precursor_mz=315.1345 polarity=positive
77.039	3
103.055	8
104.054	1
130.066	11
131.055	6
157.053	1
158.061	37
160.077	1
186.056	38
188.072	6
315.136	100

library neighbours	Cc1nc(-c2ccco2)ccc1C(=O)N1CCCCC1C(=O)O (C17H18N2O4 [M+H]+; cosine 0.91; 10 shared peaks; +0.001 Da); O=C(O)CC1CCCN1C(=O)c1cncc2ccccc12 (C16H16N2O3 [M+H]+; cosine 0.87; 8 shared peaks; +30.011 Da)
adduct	[M+H]+
candidate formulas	C17H24ClFS (+0.3 ppm), C17H18N2O4 (+1.8 ppm), C16H23ClO4 (-4.0 ppm), C13H22F3O3P (+4.3 ppm); 48 CHNOPSFCl formulas within 10 ppm
formula	C17H18N2O4
smiles	Cc1nc(-c2ccco2)ccc1C(=O)N1CCCC(C(=O)O)C1
instrument	Bruker timsTOF Pro 2
collision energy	stepped 20/40/60 eV
ccs	172.3
